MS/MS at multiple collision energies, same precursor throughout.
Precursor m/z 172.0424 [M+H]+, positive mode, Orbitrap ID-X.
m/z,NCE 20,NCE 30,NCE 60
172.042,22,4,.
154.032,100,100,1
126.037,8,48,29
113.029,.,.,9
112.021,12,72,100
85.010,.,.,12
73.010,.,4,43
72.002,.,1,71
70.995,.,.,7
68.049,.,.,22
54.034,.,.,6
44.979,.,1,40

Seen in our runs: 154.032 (C7H8NOS+) tops the low-energy scan, 112.021 (C5H6NS+) tops the high-energy scan.
Fragments	154.032 C7H8NOS+; 126.037 C6H8NS+; 112.021 C5H6NS+
Formula	C7H9NO2S
Smiles	Cc1csc(CCC(=O)O)n1
